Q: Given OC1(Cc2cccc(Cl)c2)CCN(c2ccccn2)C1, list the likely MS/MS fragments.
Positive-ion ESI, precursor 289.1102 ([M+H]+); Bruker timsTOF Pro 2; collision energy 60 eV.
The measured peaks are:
m/e | 145.0770 | 142.0784 | 141.0708 | 131.0646 | 130.0663 | 129.0708 | 128.0629 | 125.0165 | 119.0615 | 118.0660 | 117.0581 | 115.0552 | 107.0612 | 89.0395 | 79.0428 | 78.0349 | 68.0507
Height | 100 | 2 | 6 | 10 | 46 | 6 | 4 | 20 | 56 | 16 | 5 | 6 | 4 | 5 | 29 | 11 | 2
label | - | C11H10+ | C11H9+ | - | C9H8N+ | C10H9+ | C10H8+ | C7H6Cl+ | - | C8H8N+ | C8H7N+ | C9H7+ | C6H7N2+ | C7H5+ | C5H5N+ | C5H4N+ | C4H6N+
